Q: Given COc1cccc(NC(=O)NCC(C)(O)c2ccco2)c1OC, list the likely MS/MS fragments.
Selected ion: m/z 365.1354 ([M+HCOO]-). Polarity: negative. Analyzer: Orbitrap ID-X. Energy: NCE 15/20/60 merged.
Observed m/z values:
m=41.998 i=23 = CNO-
m=44.998 i=40
m=122.024 i=7 = C6H4NO2-
m=137.048 i=13 = C7H7NO2-
m=166.050 i=100 = C8H8NO3-
m=319.129 i=27 = C16H19N2O5-
